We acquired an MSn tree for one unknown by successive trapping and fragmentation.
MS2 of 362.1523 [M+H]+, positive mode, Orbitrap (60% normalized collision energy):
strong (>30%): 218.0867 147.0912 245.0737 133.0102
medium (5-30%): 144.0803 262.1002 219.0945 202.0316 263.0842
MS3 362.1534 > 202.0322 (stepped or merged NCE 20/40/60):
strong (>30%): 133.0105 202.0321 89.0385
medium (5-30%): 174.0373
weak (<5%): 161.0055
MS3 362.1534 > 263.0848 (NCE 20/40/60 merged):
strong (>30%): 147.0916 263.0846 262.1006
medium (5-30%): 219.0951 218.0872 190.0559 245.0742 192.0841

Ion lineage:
C18H24N3O3S+ -(C7H16N2O2)-> C11H8NOS+
Question: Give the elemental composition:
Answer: C18H23N3O3S
Question: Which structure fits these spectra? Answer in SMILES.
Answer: CCCc1cc(-c2nc(CC(=O)NC(C(=O)O)C(C)C)cs2)ccn1
